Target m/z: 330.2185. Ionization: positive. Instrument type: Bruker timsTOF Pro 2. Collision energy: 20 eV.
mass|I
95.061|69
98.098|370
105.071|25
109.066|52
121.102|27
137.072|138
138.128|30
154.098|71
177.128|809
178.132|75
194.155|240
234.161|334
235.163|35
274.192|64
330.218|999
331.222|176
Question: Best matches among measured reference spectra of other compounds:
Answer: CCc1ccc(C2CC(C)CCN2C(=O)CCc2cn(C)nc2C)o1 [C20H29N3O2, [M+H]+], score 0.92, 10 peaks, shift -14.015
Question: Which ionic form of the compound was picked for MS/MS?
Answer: [M+H]+
Question: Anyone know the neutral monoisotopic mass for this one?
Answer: 329.2103
Question: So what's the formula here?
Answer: C19H27N3O2
Question: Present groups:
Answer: amide; furan; pyrazole
Question: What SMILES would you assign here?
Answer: CCc1ccc(C2CCCCCN2C(=O)CCc2cnn(C)c2)o1
Question: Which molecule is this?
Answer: 1-[2-(5-ethylfuran-2-yl)azepan-1-yl]-3-(1-methyl-1H-pyrazol-4-yl)propan-1-one
